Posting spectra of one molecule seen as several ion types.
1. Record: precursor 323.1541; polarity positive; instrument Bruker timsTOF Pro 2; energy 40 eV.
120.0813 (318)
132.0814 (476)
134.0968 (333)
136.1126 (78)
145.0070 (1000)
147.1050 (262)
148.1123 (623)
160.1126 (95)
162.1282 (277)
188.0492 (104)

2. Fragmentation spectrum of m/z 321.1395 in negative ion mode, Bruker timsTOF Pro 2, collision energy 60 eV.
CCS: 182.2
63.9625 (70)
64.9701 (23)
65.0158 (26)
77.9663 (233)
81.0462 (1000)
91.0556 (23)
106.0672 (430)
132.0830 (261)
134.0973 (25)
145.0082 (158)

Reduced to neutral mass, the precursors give 322.1468 from 323.1541 as [M+H]+, 322.1468 from 321.1395 as [M-H]-.
Q: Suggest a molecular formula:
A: C15H22N4O2S
Q: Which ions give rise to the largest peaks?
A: from the [M-H]- precursor, 145.0082 C4H5N2O2S-; 132.0830 C9H10N-; 106.0672 C7H8N-; 81.0462 C4H5N2-; 77.9663 NO2S-
Q: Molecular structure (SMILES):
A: CCN(CCNS(=O)(=O)c1cnn(C)c1)c1cccc(C)c1
